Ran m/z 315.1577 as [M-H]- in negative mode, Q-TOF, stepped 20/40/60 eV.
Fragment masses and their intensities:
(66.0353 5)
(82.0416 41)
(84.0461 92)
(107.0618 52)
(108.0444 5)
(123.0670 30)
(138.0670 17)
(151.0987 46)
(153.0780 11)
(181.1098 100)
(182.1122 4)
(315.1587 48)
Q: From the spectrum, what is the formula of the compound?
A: C15H20N6O2
Q: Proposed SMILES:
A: CCn1cnnc1C1CN(C(=O)Nc2ccc(C)nc2)CCO1
